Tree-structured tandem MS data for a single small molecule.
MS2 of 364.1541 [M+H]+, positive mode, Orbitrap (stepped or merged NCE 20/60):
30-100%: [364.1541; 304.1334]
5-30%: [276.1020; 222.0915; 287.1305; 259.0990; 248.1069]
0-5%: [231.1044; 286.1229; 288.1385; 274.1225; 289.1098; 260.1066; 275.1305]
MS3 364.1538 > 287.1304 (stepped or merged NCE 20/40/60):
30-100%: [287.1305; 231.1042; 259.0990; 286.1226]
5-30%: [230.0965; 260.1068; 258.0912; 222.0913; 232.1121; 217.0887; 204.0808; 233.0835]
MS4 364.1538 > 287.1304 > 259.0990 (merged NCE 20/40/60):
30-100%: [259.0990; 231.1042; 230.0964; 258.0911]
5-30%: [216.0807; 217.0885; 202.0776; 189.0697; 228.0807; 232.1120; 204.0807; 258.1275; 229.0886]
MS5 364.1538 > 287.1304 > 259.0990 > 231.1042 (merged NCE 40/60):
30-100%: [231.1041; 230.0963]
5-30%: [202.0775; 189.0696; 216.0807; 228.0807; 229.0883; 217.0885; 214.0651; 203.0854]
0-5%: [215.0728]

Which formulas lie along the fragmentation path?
C22H22NO4+ -(C2H5O3)-> C20H17NO+ -(C2H4)-> C18H13NO+ -(CO)-> C17H13N+
1. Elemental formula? C22H21NO4
2. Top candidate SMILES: c1cc(-c2c(C(O)C(=O)OC)c(C)nc3ccccc23)cc2c1OCCC2
3. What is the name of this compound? methyl 2-(4-(chroman-6-yl)-2-methylquinolin-3-yl)-2-hydroxyacetate
